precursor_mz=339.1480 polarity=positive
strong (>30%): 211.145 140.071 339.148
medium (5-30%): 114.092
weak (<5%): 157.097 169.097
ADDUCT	[M+H]+
NEUTRAL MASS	338.1397
CANDIDATE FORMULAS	C17H23ClN2O3 (+3.0 ppm), C23H18N2O (-3.5 ppm), C18H18N4O3 (+8.4 ppm); 54 CHNOPSFCl formulas within 10 ppm
FORMULA	C17H23ClN2O3
SMILES	CCC(CNC(=O)N1CC2CCC(C1)O2)Oc1ccccc1Cl
INSTRUMENT	Bruker timsTOF Pro 2
COLLISION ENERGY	20 eV
CCS	179.3
